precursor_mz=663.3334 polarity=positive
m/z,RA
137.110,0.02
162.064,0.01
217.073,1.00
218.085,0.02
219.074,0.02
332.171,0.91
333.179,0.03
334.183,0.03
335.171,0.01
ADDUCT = [2M+H]+
FORMULA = C16H21N5O3
FRAGMENTS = 332.171 C16H22N5O3+; 217.073 C10H9N4O2+
SMILES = n1cc(C(=O)N2CC(C)OC(C)C2)c(CC)n1-c1ccc(=O)[nH]n1
INSTRUMENT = Bruker timsTOF Pro 2
COLLISION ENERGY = 40 eV
CCS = 261.7
